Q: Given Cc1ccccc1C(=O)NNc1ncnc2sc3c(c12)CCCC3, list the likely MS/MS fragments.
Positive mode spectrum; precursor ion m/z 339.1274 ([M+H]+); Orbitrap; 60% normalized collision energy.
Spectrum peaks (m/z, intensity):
65.0383 ... 22 / 91.0538 ... 514 (C7H7+) / 107.0486 ... 26 (C7H7O+) / 109.0644 ... 131 / 119.0487 ... 1000 (C8H7O+)
